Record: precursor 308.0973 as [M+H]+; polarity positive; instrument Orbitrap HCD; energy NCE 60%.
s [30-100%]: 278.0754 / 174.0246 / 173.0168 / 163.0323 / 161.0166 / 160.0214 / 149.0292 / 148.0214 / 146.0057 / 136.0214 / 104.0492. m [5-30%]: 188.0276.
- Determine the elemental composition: C16H13N5S
- Can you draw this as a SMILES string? Nc1[nH]nc(Nc2ccccc2)c1-c1nc2ccccc2s1
